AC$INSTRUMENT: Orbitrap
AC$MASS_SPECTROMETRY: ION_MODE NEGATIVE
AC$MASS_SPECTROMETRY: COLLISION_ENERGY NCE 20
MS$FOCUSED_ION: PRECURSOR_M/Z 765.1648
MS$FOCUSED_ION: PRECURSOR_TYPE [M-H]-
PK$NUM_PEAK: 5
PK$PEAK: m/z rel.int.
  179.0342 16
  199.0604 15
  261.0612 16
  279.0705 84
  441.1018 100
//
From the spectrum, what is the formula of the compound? C37H34O18. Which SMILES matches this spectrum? CC(C)C(=O)OC(C(=O)O)C(OC(=O)C=Cc1ccc(O)c(O)c1)C(OC(=O)C=Cc1ccc(O)c(O)c1)C(OC(=O)C=Cc1ccc(O)c(O)c1)C(=O)O. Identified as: 2,3,4-tris[[(E)-3-(3,4-dihydroxyphenyl)prop-2-enoyl]oxy]-5-(2-methylpropanoyloxy)hexanedioic acid.
